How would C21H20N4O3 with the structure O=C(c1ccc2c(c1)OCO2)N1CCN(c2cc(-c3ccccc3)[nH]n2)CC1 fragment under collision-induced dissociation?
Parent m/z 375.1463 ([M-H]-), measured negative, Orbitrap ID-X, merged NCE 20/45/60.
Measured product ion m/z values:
41.9980: 113 "CNO-"; 44.9977: 72 "CHO2-"; 61.9877: 399; 164.0345: 194 "C8H6NO3-"; 184.0871: 1000; 210.1027: 189 "C13H12N3-"; 375.1461: 870 "C21H19N4O3-"
